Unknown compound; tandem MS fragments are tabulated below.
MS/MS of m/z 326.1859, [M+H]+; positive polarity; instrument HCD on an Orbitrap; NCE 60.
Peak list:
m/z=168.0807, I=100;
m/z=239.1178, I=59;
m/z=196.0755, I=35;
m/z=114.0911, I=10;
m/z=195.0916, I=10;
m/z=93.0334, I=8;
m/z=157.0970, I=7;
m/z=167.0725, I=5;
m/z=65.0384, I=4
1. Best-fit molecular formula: C19H23N3O2
2. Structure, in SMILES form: C1CN(CCNC(=O)N(c2ccccc2)c2ccccc2)CCO1
